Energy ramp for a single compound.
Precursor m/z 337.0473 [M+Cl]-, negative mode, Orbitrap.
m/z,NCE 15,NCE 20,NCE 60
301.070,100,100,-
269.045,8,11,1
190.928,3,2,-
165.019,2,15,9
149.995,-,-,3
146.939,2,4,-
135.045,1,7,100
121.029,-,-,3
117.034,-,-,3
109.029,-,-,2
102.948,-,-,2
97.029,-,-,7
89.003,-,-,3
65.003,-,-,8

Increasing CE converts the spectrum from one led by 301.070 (C16H13O6-) to one led by 135.045 (C8H7O2-).
1. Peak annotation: 301.070 C16H13O6-; 269.045 C15H9O5-; 165.019 C8H5O4-; 135.045 C8H7O2-
2. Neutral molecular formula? C16H14O6
3. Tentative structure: c1c(O)cc(O)cc1C1CC(=O)c2c(O)cc(OC)cc2O1
4. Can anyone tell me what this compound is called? Blumeatin
5. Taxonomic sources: Vitex agnus-castus, Dodonaea viscosa
